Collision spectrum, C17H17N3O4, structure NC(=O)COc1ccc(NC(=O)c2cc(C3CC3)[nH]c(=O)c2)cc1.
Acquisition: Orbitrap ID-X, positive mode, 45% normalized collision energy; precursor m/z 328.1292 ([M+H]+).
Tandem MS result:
162.0550 100
134.0600 33
135.0679 23
106.0651 22
271.1079 15
107.0491 13
269.0922 10
253.0973 8
